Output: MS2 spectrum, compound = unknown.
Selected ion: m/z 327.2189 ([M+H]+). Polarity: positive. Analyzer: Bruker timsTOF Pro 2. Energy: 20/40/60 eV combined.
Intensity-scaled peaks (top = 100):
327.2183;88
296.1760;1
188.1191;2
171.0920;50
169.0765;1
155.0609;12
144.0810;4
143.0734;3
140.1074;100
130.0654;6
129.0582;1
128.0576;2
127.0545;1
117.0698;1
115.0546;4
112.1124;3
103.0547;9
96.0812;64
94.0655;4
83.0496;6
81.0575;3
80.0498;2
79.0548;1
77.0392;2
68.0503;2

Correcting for [M+H]+, the parent compound comes out at 327.2189 - 1.0073 = 326.2116 Da.
Q: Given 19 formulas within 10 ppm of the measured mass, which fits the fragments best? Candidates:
C16H27FN4O2 -0.6 ppm, 70%
C19H26N4O +2.9 ppm, 98%
C9H24F2N10O +4.2 ppm, 83%
The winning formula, C19H26N4O, shows a +2.9 ppm deviation and RDBE 9.
The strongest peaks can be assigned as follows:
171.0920 C11H11N2+, loss of C8H16N2O
155.0609 C10H7N2+, loss of C9H20N2O
144.0810 C10H10N+, loss of C9H17N3O
140.1074 C8H14NO+, loss of C11H13N3
130.0654 C9H8N+, loss of C10H19N3O
96.0812 C6H10N+, loss of C13H17N3O
94.0655 C6H8N+, loss of C13H19N3O
83.0496 C5H7O+, loss of C14H20N4
Structural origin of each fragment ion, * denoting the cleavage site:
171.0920 *Cc1cccc(-c2cnn(C)c2)c1
155.0609 *c1cccc(-c2cnn(C)c2)c1
140.1074 *C(=O)CC1CCN(C)CC1
96.0812 *C1CCN(C)CC1
Assigned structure CN1CCC(CC(=O)NCc2cccc(-c3cnn(C)c3)c2)CC1; molecular formula C19H26N4O.
